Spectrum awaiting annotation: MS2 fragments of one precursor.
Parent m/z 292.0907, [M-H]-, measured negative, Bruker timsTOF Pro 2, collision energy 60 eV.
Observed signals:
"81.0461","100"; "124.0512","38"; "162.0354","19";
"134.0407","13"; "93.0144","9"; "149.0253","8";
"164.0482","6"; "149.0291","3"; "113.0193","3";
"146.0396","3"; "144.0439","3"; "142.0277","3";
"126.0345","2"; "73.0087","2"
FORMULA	C14H13F2N3O2
SMILES	Cc1cc(NC(=O)CCc2cc(F)ccc2F)nc(=O)[nH]1
NAME	3-(2,5-difluorophenyl)-N-(6-methyl-2-oxo-1,2-dihydropyrimidin-4-yl)propanamide
